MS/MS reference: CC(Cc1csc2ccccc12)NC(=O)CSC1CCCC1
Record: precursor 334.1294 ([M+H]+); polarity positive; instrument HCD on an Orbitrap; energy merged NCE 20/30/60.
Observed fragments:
**+++ (30-100%)** 175.0577 [C11H11S+] 147.0264 [C9H7S+]
**++ (5-30%)** 92.0164 [C2H6NOS+] 44.0495 [C2H6N+] 186.0948 [C9H16NOS+] 142.0778 160.0792 [C7H14NOS+] 266.0667 [C13H16NOS2+] 334.1293 [C18H24NOS2+] 118.0321 [C4H8NOS+] 134.0186 [C8H6S+] 192.0842 [C11H14NS+] 160.0342 [C10H8S+]
**+ (0-5%)** 141.0700 69.0698 [C5H9+] 67.0541 [C5H7+] 135.0264 [C8H7S+]
